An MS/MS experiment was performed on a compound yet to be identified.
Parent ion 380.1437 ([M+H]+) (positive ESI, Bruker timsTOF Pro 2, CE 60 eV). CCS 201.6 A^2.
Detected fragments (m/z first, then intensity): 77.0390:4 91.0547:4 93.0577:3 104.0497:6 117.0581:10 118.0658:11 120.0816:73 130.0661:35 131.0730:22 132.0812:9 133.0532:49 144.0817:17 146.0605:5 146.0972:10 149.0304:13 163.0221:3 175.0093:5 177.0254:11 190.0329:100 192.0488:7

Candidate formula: C21H21N3O2S
Can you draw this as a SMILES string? COc1ccc(-c2ncc(C(=O)N3CCCC(c4ccncc4)C3)s2)cc1
Common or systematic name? 4-{1-[2-(4-methoxyphenyl)-1,3-thiazole-5-carbonyl]piperidin-3-yl}pyridine
